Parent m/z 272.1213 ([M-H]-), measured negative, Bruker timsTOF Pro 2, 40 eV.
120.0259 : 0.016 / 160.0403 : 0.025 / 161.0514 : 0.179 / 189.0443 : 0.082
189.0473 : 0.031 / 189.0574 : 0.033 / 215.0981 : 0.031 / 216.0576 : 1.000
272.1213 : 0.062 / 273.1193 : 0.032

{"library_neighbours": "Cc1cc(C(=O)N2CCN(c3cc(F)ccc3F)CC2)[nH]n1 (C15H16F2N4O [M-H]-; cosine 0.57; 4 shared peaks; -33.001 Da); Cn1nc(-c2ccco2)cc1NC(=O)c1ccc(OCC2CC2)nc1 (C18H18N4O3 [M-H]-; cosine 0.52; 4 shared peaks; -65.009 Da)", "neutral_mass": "273.1277", "candidate_formulas": "C12H17F2N3O2 (-1.1 ppm), C15H16FN3O (+3.1 ppm), C8H13F2N9 (+8.7 ppm); 16 CHNOPSFCl formulas within 10 ppm", "formula": "C15H16FN3O", "groups": "amide; benzene ring; pyrazole; aryl fluoride", "smiles": "CC1(C)CN(C(=O)c2cc(-c3ccccc3F)n[nH]2)C1"}
